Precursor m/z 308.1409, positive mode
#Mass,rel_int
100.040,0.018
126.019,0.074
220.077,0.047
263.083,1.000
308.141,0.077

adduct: [M+H]+
candidate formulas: C16H22NO3P (-0.3 ppm), C15H18FN3O3 (+1.3 ppm), C13H15F2N7 (-6.8 ppm), C13H18ClN7 (+7.8 ppm), C23H17N (-8.1 ppm); 31 CHNOPSFCl formulas within 10 ppm
formula: C15H18FN3O3
fragments: 263.083 C13H12FN2O3+; 126.019 C5H4NO3+
rdbe: 8
groups: amide, methoxy, tertiary amine, benzene ring, aryl fluoride
smiles: COc1cc(C(=O)NCC(c2cccc(F)c2)N(C)C)on1
name: N-[2-(dimethylamino)-2-(3-fluorophenyl)ethyl]-3-methoxy-1,2-oxazole-5-carboxamide
instrument: Bruker timsTOF Pro 2
collision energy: 20 eV
ccs: 172.8
